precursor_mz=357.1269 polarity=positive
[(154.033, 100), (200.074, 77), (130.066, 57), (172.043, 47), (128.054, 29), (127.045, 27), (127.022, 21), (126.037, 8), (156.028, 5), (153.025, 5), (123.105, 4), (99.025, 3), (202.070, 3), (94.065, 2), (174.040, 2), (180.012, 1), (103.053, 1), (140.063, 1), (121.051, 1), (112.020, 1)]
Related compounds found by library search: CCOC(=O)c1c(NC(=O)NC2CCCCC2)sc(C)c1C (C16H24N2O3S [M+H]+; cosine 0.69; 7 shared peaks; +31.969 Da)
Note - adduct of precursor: [M+H]+
What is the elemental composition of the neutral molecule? C19H20N2O3S
Major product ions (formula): 200.074 C9H14NO2S+, 172.043 C7H10NO2S+, 154.033 C7H8NOS+, 130.066 C9H8N+, 128.054 C6H10NS+, 127.045 C6H9NS+, 127.022 C6H7OS+, 126.037 C6H8NS+
Record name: ethyl 2-[2-(1H-indol-3-yl)acetamido]-4,5-dimethylthiophene-3-carboxylate
Compound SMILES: CCOC(=O)c1c(NC(=O)Cc2c[nH]c3ccccc23)sc(C)c1C
MS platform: Bruker timsTOF Pro 2
CE: 40 eV
Collision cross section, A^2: 202.8
